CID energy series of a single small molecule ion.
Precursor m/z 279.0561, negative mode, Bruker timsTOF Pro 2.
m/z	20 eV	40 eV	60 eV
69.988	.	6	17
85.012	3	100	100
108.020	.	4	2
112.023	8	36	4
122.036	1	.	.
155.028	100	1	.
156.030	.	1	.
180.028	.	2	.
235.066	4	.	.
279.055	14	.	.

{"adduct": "[M-H]-", "formula": "C11H12N4O3S", "smiles": "n1c(NC(=O)c2scnc2CC)ccn1CC(=O)O"}
